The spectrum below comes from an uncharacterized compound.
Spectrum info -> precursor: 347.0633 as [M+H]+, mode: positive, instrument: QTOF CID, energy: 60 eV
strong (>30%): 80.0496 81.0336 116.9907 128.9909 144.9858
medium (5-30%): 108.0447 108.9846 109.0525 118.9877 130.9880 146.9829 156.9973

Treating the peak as [M+H]+ leaves a neutral of 347.0633 - 1.0073 = 346.0560 Da.
Taking C14H16ClFN2O3S from the 126 candidates at 10 ppm (+1.7 ppm error, RDBE 7).
Fragment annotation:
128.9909 C6H3ClF+, loss of C8H14N2O3S
108.0447 C6H6NO+, loss of C8H11ClFNO2S
81.0336 C5H5O+, loss of C9H12ClFN2O2S
80.0496 C5H6N+, loss of C9H11ClFNO3S
Assigned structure CN(C)C(CNS(=O)(=O)c1ccc(Cl)cc1F)c1ccco1; molecular formula C14H16ClFN2O3S.
